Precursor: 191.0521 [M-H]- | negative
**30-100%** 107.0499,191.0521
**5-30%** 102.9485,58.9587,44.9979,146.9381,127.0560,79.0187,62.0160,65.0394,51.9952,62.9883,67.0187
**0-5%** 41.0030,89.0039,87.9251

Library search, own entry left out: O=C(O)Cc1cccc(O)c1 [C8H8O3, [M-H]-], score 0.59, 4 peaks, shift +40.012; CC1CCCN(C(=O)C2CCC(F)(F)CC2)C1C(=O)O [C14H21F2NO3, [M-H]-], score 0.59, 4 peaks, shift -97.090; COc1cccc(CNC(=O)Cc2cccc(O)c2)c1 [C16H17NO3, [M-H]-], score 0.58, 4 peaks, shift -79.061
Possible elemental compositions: C8H10F2O3 (-2.2 ppm), C11H9FO2 (+3.7 ppm)
Top-ranked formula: C8H10F2O3
2D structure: C(=O)(O)C1(C)CCOC12CC2(F)F
Instrument: Orbitrap ID-X, MSn scans merged into one pseudo-MS2
CE: NCE 15/20/40/60 merged
